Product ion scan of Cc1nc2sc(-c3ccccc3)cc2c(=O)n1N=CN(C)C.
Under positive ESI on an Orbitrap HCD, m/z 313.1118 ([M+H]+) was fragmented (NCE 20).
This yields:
200.0161: 9
241.0430: 12 "C13H9N2OS+"
242.0505: 5 "C13H10N2OS+"
243.0580: 3 "C13H11N2OS+"
268.0536: 91 "C14H10N3OS+"
268.0881: 2
270.1067: 2
295.1015: 2 "C16H15N4S+"
313.1112: 100 "C16H17N4OS+"
